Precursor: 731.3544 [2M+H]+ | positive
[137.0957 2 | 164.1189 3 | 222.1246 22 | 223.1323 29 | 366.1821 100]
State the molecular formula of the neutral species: C21H23N3O3
Note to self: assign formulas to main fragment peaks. 366.1821 C21H24N3O3+; 222.1246 C11H16N3O2+; 164.1189 C9H14N3+
Elucidated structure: c1cc(OC(C)c2nnc3n2CCC(C(=O)OC)CC3)cc2ccccc12
Instrument: Bruker timsTOF Pro 2
Energy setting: stepped 20/40/60 eV
Collision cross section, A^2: 270.2
